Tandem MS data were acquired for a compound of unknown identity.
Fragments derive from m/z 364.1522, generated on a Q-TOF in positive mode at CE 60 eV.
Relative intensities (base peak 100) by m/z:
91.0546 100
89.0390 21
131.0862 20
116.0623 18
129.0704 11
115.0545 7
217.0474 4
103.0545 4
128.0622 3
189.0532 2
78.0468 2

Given [M+H]+, one obtains M = 364.1522 - 1.0073 = 363.1449 Da.
Mass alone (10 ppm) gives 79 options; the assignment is C20H20F3NO2, error +0.9 ppm, RDBE 10.
How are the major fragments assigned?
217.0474 C10H8F3O2+, loss of C10H13N
129.0704 C10H9+, loss of C10H12F3NO2
116.0623 C9H8+, loss of C11H13F3NO2
115.0545 C9H7+, loss of C11H14F3NO2
103.0545 C8H7+, loss of C12H14F3NO2
91.0546 C7H7+, loss of C13H14F3NO2; benzyl/tropylium
89.0390 C7H5+, loss of C13H16F3NO2
Proposed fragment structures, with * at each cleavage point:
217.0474 *C(=O)c1ccc(COCC(F)(F)F)cc1
129.0704 *C(c1ccccc1)C1CC1
The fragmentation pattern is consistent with O=C(NC(c1ccccc1)C1CC1)c1ccc(COCC(F)(F)F)cc1, formula C20H20F3NO2.
